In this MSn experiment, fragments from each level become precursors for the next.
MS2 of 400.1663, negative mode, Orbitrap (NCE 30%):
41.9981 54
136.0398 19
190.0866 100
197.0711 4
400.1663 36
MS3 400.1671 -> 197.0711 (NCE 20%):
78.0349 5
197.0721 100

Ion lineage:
C24H22N3O3- -(C12H13NO2)-> C12H9N2O-
{"adduct": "[M-H]-", "formula": "C24H23N3O3", "smiles": "O=C(Nc1ccc(CNC(=O)c2ccccc2OCC2CC2)cc1)c1ccncc1"}
